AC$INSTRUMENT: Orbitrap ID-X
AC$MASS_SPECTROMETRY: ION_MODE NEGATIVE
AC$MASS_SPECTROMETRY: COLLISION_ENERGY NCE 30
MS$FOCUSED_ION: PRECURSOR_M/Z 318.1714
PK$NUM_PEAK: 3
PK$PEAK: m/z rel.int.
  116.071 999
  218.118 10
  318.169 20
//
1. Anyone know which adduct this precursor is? [M-H]-
2. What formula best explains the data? C18H25NO4
3. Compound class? Organic acids and derivatives > Carboxylic acids and derivatives
4. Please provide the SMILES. CC(C)C(NC(=O)Cc1ccc2c(c1)CCC(C)(C)O2)C(=O)O
